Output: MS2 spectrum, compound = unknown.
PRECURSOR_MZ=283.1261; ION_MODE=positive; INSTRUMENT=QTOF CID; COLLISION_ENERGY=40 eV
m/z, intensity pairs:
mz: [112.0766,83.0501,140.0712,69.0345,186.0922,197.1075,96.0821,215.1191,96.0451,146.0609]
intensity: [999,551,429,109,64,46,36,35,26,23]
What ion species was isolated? [M+H]+. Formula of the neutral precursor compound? C14H16F2N2O2. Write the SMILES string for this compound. CC1(C(=O)Nc2ccccc2C(F)F)CCNC(=O)C1. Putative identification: N-[2-(difluoromethyl)phenyl]-4-methyl-2-oxopiperidine-4-carboxamide.
